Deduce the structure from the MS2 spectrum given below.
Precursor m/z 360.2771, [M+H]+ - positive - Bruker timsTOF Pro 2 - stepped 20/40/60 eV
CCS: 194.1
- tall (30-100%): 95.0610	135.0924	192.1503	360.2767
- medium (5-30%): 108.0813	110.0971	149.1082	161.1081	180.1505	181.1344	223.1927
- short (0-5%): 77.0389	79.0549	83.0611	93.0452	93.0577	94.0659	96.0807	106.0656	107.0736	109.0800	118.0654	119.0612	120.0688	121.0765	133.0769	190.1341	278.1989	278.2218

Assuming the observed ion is [M+H]+, M is 360.2771 - 1.0073 = 359.2698 Da.
9 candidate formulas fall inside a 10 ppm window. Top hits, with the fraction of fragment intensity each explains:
C17H34FN5O2 +0.5 ppm, 38%
C18H38N3O2P -0.9 ppm, 33%
C20H33N5O +3.7 ppm, 97%
C17H37N5OS -5.7 ppm, 38%
Preferred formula C20H33N5O -- +3.7 ppm, RDBE 7, strongest fragment support.
Fragment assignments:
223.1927 C12H23N4+, loss of C8H11NO
192.1503 C11H18N3+, loss of C9H16N2O
181.1344 C10H17N2O+, loss of C10H17N3
180.1505 C10H18N3+, loss of C10H16N2O
161.1081 C10H13N2+, loss of C10H21N3O
149.1082 C9H13N2+, loss of C11H21N3O
135.0924 C8H11N2+, loss of C12H23N3O
110.0971 C7H12N+, loss of C13H22N4O
95.0610 C5H7N2+, loss of C15H27N3O
Substructures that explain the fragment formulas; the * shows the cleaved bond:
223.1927 *N(C)CC1CCCN(C)C1c1cnn(C)c1
192.1503 *CC1CCCN(C)C1c1cnn(C)c1
181.1344 *CN(C)C(=O)NCCC1=CCCC1
180.1505 *C1CCCN(C)C1c1cnn(C)c1
Answer: C20H33N5O, CN(CC1CCCN(C)C1c1cnn(C)c1)C(=O)NCCC1=CCCC1
